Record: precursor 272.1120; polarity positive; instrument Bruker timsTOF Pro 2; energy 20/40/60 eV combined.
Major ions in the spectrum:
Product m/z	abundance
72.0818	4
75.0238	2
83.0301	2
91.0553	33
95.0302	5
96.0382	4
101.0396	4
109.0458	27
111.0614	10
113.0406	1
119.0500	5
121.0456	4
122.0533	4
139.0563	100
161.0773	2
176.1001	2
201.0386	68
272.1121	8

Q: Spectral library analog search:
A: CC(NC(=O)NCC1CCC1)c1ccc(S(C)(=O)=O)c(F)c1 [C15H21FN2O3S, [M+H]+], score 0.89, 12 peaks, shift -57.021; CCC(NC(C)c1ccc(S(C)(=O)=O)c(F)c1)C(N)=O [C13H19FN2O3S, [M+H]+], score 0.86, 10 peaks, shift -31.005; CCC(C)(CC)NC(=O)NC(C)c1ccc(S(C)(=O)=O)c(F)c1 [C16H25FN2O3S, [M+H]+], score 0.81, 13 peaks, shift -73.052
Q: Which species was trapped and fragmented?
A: [M+H]+
Q: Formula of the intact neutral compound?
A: C13H18FNO2S
Q: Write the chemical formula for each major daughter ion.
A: 201.0386 C9H10FO2S+, 109.0458 C7H6F+, 95.0302 C6H4F+
Q: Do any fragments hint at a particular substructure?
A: 109.0458 = fluorobenzyl
Q: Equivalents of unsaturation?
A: 5
Q: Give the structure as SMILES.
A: C=C(C)CNC(C)c1ccc(S(C)(=O)=O)c(F)c1
